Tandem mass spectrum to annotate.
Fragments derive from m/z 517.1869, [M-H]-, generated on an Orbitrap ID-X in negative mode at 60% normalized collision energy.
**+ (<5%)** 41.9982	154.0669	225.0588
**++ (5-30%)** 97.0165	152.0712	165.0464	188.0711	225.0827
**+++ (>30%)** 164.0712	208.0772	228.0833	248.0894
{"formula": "C26H26F4N4O3", "smiles": "NC(=O)C(CC1CC1)C(CCC(F)(F)F)C(=O)NC1N=C(c2ccccc2)c2cccc(F)c2NC1=O"}
